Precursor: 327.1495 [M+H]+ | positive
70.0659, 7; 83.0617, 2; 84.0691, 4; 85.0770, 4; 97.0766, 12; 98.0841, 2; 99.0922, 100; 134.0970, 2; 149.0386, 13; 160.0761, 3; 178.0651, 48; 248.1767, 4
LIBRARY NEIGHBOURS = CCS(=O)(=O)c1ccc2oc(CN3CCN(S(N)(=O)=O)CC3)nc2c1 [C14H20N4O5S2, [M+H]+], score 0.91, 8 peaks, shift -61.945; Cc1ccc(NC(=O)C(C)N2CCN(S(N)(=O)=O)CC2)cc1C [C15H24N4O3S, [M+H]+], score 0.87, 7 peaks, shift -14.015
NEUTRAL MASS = 326.1413
FORMULA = C14H22N4O3S
SMILES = Cc1cc(C)cc(NC(=O)CN2CCN(S(N)(=O)=O)CC2)c1
INSTRUMENT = Bruker timsTOF Pro 2
COLLISION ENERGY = 40 eV
CCS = 182.4
